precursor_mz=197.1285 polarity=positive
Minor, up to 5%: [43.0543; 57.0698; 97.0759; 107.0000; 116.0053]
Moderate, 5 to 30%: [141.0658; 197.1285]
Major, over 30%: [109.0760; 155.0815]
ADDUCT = [M+H]+
CANDIDATE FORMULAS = C10H16N2O2 (+0.2 ppm), C5H17ClN6 (+4.6 ppm)
FORMULA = C10H16N2O2
FRAGMENTS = 155.0815 C7H11N2O2+, 141.0658 C6H9N2O2+, 109.0760 C6H9N2+
SMILES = Cc1nn(C(C)C)c(C)c1CC(=O)O
INSTRUMENT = Orbitrap ID-X
COLLISION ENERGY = NCE 30
